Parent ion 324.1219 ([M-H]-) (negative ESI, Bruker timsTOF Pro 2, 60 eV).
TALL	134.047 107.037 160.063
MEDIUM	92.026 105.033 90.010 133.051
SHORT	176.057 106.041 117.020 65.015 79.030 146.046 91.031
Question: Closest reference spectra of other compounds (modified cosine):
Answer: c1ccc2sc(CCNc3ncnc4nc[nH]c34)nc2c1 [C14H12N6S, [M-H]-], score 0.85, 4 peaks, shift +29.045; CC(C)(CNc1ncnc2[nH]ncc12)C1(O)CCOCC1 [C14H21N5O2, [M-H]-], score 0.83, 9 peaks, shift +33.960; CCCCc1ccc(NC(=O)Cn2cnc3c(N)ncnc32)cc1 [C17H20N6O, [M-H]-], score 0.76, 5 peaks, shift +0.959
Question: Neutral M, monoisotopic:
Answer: 325.1287
Question: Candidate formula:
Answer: C15H15N7O2
Question: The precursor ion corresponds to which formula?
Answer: C15H14N7O2-
Question: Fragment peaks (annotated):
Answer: 160.063 C7H6N5-; 146.046 C6H4N5-; 134.047 C5H4N5-; 133.051 C6H5N4-; 117.020 C5HN4-; 65.015 C3HN2-
Question: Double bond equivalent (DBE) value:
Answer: 12
Question: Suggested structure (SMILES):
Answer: N#CCCn1ncc2c(NCCNC(=O)c3ccco3)ncnc21
Question: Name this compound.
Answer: N-(2-{[1-(2-cyanoethyl)-1H-pyrazolo[3,4-d]pyrimidin-4-yl]amino}ethyl)furan-2-carboxamide
